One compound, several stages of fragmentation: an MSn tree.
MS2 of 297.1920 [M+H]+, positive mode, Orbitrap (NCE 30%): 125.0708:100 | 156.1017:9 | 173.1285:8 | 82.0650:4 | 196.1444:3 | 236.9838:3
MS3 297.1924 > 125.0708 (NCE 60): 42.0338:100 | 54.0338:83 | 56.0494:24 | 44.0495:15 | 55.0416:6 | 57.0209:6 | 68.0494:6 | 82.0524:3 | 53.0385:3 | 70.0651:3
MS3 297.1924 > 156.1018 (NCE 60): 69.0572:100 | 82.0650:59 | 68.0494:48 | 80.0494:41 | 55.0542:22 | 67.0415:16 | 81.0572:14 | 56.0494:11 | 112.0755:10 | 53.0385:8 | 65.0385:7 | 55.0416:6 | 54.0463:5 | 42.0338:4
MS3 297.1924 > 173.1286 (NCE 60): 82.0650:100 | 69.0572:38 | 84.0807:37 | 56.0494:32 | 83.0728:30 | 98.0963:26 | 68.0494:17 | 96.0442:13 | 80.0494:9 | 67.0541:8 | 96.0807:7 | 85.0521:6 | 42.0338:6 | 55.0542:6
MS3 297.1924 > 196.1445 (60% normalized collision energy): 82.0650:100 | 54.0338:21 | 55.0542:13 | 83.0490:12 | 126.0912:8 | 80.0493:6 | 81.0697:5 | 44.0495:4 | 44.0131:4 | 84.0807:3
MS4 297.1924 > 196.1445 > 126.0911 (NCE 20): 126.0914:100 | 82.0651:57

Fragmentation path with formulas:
C14H25N4O3+ -(C8H16N2O2)-> C6H9N2O+
C14H25N4O3+ -(C6H11N3O)-> C8H14NO2+
C14H25N4O3+ -(C6H8N2O)-> C8H17N2O2+
C14H25N4O3+ -(C4H7NO2)-> C10H18N3O+ -(C3H6N2)-> C7H12NO+
FORMULA: C14H24N4O3
SMILES: CON1CCC(CC(=O)NC(C)c2nn(C)cc2O)CC1
